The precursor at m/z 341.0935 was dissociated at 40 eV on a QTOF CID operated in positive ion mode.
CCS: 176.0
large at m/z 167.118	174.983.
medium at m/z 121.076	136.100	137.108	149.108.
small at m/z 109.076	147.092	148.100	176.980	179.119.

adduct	[M+H]+
neutral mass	340.0858
formula	C15H18Cl2N4O
fragments	174.983 C6H5Cl2N2+; 167.118 C9H15N2O+; 137.108 C8H13N2+
smiles	CCn1ccnc1C1OCCC1CNc1ncc(Cl)cc1Cl
